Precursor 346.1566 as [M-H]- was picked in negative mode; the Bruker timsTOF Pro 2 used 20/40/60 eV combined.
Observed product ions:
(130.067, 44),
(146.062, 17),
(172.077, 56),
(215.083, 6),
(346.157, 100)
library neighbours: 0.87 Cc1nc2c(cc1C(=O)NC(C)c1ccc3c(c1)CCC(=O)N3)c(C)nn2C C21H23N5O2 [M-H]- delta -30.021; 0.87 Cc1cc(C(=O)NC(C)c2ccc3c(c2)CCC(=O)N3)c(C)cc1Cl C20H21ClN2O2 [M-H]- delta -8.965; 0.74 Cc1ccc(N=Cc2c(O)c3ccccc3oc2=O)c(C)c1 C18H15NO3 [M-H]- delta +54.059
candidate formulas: C16H24F3N3S (-1.2 ppm), C21H21N3O2 (+1.4 ppm), C15H29ClF3NS (-6.5 ppm), C18H22F5N (-9.7 ppm); 51 CHNOPSFCl formulas within 10 ppm
formula: C21H21N3O2
precursor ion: C21H20N3O2-
fragments: 172.077 C11H10NO-, 146.062 C9H8NO-, 130.067 C9H8N-
smiles: CC(NC(=O)c1cc2ccccc2n1C)c1ccc2c(c1)CCC(=O)N2
